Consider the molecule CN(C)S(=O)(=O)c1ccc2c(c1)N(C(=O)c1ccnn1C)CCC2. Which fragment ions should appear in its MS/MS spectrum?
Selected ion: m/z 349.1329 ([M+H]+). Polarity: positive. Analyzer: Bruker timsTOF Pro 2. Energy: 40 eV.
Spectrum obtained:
strong (>30%): 168.0818 169.0891 197.0850 198.0918 211.0877 [C13H11N2O+] 212.0860
medium (5-30%): 238.0987 [C14H12N3O+] 240.1139 [C14H14N3O+]
CCS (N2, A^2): 175.9
